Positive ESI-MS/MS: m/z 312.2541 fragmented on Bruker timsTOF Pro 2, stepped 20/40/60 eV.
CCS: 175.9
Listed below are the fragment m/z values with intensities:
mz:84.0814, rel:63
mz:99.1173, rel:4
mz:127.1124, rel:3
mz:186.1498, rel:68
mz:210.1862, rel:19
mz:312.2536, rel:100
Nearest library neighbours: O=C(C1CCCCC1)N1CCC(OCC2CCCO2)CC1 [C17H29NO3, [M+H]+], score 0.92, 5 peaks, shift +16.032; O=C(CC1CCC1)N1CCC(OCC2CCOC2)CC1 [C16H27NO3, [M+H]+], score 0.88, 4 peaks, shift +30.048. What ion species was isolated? [M+H]+. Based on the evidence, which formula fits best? C18H33NO3. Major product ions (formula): 210.1862 C13H24NO+, 186.1498 C10H20NO2+, 127.1124 C8H15O+, 99.1173 C7H15+, 84.0814 C5H10N+. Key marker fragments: 84.0814 = tetrahydropyridinium (piperidine type). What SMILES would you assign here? CCCC(CCC)C(=O)N1CCC(OCC2CCCO2)CC1. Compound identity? 1-{4-[(oxolan-2-yl)methoxy]piperidin-1-yl}-2-propylpentan-1-one.
